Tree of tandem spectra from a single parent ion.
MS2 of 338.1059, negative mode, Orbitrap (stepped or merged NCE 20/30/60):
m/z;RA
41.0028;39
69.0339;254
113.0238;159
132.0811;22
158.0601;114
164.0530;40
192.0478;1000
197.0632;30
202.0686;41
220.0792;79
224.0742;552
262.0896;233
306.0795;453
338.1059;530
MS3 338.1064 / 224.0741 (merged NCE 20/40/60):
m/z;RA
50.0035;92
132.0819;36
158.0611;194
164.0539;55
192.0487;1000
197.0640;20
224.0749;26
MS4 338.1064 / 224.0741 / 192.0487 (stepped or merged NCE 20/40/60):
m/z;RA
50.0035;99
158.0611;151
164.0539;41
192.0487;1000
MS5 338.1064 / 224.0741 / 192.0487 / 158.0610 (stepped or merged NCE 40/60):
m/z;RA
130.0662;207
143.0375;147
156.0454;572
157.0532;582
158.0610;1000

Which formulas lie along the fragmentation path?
C16H20NO5S-, minus C5H6O3 gives C11H14NO2S-, minus CH4O gives C10H10NOS-, minus H2S gives C10H8NO-
ADDUCT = [M-H]-
FORMULA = C16H21NO5S
SMILES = O=C(OC)c1c(NC(=O)CCCC(=O)O)sc2c1CCCCC2
NAME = 5-{[3-(methoxycarbonyl)-5,6,7,8-tetrahydro-4H-cyclohepta[b]thien-2-yl]amino}-5-oxopentanoic acid
